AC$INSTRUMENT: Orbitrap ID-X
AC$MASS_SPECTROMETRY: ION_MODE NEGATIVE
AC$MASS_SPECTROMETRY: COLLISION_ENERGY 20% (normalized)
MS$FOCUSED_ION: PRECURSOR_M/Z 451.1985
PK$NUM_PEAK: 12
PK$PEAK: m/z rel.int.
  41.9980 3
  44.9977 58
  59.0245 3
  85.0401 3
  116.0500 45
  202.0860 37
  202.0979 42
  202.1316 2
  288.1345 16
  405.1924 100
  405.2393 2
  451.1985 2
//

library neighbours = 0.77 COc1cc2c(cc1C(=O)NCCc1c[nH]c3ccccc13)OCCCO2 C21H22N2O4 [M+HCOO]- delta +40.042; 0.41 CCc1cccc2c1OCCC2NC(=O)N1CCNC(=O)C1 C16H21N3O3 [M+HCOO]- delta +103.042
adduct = [M+HCOO]-
neutral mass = 406.2005
formula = C23H26N4O3
smiles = N1(c2ccc(OCC)cc2)CC(NC(=O)NCCn2ccc3ccccc32)CC1=O
